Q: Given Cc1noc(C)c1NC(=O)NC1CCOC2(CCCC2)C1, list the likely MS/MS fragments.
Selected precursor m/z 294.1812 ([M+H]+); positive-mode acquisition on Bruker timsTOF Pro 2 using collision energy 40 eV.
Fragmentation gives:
m/z 72.0442, Int. 27 C3H6NO+
m/z 74.0600, Int. 39 C3H8NO+
m/z 79.0542, Int. 62 C6H7+
m/z 93.0700, Int. 100 C7H9+
m/z 95.0857, Int. 96 C7H11+
m/z 111.0551, Int. 29 C5H7N2O+
m/z 121.1010, Int. 50 C9H13+
m/z 129.0661, Int. 39 C5H9N2O2+
